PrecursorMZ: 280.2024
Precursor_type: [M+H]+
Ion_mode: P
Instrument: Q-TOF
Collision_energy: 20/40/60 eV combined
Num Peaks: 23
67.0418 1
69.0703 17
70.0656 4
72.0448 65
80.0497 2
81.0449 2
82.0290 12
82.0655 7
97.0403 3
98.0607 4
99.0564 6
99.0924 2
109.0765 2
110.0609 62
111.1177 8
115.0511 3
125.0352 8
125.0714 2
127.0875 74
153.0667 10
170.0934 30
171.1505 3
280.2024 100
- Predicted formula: C15H25N3O2
- Which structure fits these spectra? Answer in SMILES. CCc1cc(CNC(=O)NC(C)C2CCCCC2)on1
